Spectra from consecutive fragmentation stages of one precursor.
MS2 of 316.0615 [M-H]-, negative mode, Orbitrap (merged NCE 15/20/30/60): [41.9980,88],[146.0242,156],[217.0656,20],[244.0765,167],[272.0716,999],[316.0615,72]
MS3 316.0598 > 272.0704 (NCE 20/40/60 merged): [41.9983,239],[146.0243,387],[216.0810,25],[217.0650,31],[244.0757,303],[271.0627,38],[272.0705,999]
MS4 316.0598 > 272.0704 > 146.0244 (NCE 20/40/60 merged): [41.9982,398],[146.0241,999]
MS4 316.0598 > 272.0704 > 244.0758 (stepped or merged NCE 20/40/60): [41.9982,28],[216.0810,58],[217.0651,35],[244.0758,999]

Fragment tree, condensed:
C19H10NO4- -(CO2)-> C18H10NO2- -(C10H6)-> C8H4NO2-
C19H10NO4- -(CO2)-> C18H10NO2- -(CO)-> C17H10NO-
Question: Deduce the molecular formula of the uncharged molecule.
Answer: C19H11NO4
Question: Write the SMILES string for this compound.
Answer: O=C(O)c1cc2ccccc2cc1N1C(=O)c2ccccc2C1=O
